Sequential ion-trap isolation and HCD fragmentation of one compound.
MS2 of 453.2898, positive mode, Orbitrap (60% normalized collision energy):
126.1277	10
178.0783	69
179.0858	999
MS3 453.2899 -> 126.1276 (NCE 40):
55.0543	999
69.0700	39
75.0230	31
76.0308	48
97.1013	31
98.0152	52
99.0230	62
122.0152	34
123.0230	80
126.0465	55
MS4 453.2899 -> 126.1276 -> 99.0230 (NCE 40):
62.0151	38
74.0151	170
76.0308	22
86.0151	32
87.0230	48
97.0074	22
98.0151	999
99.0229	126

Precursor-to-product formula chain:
C31H37N2O+ -(C23H21NO)-> C8H16N+ -(H13N)-> C8H3+
ADDUCT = [M+H]+
FORMULA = C31H36N2O
CLASS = Fluorenes
SMILES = Cc1cc(C)c(NC(=O)N(Cc2ccc3c(c2)Cc2ccccc2-3)C2CCCCCC2)c(C)c1
